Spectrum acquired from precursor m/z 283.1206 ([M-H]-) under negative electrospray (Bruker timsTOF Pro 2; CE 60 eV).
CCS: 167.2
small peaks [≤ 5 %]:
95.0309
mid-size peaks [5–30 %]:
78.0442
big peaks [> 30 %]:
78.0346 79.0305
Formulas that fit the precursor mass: C8H16N10S (-0.5 ppm), C15H16N4O2 (+1.9 ppm), C11H21FO7 (+2.6 ppm), C10H22FN2O4P (-7.9 ppm); 25 CHNOPSFCl formulas within 10 ppm. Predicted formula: C15H16N4O2. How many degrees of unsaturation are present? 10. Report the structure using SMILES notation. C(=O)(NC1CCCOC1c1ccncc1)c1ccnnc1. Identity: N-[(2R,3S)-2-(pyridin-4-yl)oxan-3-yl]pyridazine-4-carboxamide.
